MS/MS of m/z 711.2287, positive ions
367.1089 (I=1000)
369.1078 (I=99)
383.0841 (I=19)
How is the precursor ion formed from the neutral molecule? [2M+Na]+. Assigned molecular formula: C18H20N2O3S. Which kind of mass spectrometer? Bruker timsTOF Pro 2. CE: 40 eV. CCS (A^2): 248.6.
